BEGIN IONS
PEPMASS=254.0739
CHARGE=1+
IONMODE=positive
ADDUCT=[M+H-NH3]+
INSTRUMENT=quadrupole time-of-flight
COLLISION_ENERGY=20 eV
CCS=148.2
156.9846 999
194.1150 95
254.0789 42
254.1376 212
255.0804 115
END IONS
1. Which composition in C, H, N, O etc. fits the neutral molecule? C13H16ClFN2O
2. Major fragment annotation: 156.9846 C7H3ClFO+
3. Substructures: amide, primary amine, benzene ring, piperidine, aryl fluoride, aryl chloride
4. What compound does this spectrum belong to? 1-[1-(4-chloro-2-fluorobenzoyl)piperidin-4-yl]methanamine
5. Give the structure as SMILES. NCC1CCN(C(=O)c2ccc(Cl)cc2F)CC1
